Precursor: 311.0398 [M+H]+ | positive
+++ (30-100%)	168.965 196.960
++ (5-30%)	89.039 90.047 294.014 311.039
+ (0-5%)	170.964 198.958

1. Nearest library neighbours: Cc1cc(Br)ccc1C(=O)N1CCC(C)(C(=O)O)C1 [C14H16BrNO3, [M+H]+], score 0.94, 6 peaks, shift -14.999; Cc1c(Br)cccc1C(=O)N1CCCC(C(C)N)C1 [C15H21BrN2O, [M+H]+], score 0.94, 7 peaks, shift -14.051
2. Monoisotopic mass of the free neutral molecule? 310.0317
3. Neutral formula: C13H15BrN2O2
4. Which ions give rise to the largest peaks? 196.960 C8H6BrO+; 168.965 C7H6Br+; 90.047 C7H6+
5. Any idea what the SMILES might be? Cc1cc(Br)cc(C(=O)N2CCC(C(N)=O)C2)c1
6. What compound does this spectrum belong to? 1-(3-bromo-5-methylbenzoyl)pyrrolidine-3-carboxamide
7. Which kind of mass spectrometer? Bruker timsTOF Pro 2
8. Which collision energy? 20/40/60 eV combined
9. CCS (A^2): 163.6
